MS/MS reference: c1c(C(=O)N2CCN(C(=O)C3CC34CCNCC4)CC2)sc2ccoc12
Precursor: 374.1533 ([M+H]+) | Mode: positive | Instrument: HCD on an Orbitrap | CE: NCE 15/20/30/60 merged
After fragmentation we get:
faint at m/z 93.0696 [C7H9+]	345.1268 [C18H21N2O3S+]	68.0492 [C4H6N+]	42.0337 [C2H4N+]	44.0493 [C2H6N+]	91.0540 [C7H7+]	120.0806 [C8H10N+]	122.9897 [C6H3OS+].
moderate at m/z 109.0646 [C7H9O+]	237.0696	138.0913 [C8H12NO+]	79.0539 [C6H7+]	110.0963 [C7H12N+].
intense at m/z 150.9848 [C7H3O2S+]	374.1530 [C19H24N3O3S+]	81.0696 [C6H9+].
